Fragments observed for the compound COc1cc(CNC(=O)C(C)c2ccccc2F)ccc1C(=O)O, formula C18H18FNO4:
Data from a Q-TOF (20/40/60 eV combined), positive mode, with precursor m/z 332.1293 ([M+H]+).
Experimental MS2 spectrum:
Intense: 123.0610 [C8H8F+], 137.0600 [C8H9O2+], 165.0551 [C9H9O3+], 314.1192 [C18H17FNO3+]
Moderate: 77.0385 [C6H5+], 91.0547 [C7H7+], 94.0415 [C6H6O+], 103.0544 [C8H7+], 122.0368, 135.0441 [C8H7O2+], 164.0711 [C9H10NO2+], 332.1299 [C18H19FNO4+]
Faint: 105.0335 [C7H5O+], 107.0489 [C7H7O+], 119.0494 [C8H7O+], 121.0652 [C8H9O+], 134.0604 [C8H8NO+], 136.0759 [C8H10NO+]
